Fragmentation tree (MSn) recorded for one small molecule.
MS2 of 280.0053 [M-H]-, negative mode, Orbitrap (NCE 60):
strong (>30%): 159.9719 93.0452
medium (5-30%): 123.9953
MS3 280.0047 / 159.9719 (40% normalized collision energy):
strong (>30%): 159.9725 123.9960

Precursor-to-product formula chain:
C12H8Cl2N3O-, minus C6H4N2O gives C6H4Cl2N-
Assigned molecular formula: C12H9Cl2N3O. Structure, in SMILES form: O=C(Nc1cccnc1)Nc1cc(Cl)ccc1Cl.
